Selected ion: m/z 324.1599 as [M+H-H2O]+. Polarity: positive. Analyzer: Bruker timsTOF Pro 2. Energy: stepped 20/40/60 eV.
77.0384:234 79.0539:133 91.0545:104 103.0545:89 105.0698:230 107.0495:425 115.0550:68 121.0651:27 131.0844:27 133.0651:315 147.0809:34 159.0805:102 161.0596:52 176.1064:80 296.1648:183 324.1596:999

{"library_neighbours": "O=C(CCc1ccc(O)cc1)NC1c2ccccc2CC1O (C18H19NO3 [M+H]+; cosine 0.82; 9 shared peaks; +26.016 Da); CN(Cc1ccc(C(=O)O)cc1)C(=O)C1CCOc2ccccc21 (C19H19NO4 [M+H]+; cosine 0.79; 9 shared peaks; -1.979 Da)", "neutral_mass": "341.1627", "candidate_formulas": "C20H23NO4 (+1.4 ppm), C13H28FN3O2S2 (+7.3 ppm), C13H28NO7P (+8.4 ppm); 41 CHNOPSFCl formulas within 10 ppm", "formula": "C20H23NO4", "rdbe": "10", "smiles": "CC(Oc1cccc(CO)c1)C(=O)N1CC(COc2ccccc2)C1"}
